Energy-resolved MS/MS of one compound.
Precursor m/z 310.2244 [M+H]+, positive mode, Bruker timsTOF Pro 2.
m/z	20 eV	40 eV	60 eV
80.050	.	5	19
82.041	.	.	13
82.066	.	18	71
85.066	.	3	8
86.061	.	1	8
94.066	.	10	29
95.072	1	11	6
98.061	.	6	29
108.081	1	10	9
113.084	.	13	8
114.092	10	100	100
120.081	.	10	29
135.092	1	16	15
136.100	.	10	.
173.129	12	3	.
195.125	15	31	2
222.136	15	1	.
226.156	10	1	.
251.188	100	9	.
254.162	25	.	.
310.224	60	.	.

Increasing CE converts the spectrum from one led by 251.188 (C13H23N4O+) to one led by 114.092 (C6H12NO+).
- State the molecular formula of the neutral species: C15H27N5O2
- Assigned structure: CNC(=O)C1(COC)CCCN1Cc1cn(C(C)(C)C)nn1
